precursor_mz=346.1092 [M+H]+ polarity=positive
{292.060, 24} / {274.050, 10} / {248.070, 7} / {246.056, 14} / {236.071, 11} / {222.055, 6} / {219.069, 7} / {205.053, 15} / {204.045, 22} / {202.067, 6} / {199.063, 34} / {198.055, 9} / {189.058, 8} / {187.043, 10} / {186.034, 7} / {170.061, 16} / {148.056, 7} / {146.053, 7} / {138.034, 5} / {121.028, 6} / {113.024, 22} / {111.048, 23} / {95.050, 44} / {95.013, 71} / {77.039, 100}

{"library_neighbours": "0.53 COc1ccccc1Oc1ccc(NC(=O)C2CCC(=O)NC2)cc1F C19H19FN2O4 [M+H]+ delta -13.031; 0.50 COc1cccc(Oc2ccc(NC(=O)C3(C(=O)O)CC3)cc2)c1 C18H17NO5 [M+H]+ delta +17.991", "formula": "C18H16FNO5", "fragments": "292.060 C17H10NO4+, 199.063 C12H9NO2+, 95.050 C6H7O+, 95.013 C5H3O2+, 77.039 C6H5+", "smiles": "COc1ccccc1Oc1ccc(NC(=O)C2(C(=O)O)CC2)cc1F", "instrument": "Bruker timsTOF Pro 2", "collision_energy": "60 eV", "ccs": "185.7"}
